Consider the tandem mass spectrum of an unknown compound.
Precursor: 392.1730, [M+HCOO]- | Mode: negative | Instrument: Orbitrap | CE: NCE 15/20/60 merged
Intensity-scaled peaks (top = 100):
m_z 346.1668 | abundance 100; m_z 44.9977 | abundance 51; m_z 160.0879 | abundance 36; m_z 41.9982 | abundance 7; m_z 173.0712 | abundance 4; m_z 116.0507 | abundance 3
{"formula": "C20H21N5O", "smiles": "Cc1cc2ncc(CCCNC(=O)Cn3ccc4ccccc43)cn2n1"}
